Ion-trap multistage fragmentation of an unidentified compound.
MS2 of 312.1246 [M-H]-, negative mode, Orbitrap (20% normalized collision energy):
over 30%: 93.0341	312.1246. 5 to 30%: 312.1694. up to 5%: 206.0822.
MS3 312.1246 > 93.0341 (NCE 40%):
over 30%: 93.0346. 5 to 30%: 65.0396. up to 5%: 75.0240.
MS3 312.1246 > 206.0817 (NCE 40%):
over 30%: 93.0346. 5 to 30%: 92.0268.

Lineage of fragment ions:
C18H18NO4- -(C12H13NO3)-> C6H5O-
C18H18NO4- -(C7H6O)-> C11H12NO3-
Which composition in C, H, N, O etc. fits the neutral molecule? C18H19NO4
Structure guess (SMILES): c1cc(OCCN2CCOc3ccccc3C2)cc(C(=O)O)c1
